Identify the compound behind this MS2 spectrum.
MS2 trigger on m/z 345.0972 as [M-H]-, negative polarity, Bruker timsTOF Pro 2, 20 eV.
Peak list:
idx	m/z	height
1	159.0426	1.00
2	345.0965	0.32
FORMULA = C17H13F3N4O
SMILES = O=C(Cc1ccccc1C(F)(F)F)Nc1cccc(-n2cnnc2)c1
